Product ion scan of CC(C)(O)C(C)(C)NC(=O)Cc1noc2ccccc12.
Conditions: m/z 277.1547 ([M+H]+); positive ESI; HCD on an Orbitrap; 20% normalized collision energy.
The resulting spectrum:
55.054/2 "C4H7+", 83.085/27 "C6H11+", 100.112/9 "C6H14N+", 160.039/11 "C9H6NO2+", 177.066/100 "C9H9N2O2+", 259.144/56 "C15H19N2O2+"
